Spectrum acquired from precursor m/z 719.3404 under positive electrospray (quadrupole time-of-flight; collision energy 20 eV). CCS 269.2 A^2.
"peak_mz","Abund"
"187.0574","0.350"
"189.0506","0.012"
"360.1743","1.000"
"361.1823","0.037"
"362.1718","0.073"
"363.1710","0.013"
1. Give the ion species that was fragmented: [2M+H]+
2. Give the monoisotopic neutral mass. 359.1667
3. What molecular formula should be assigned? C19H25N3O2S
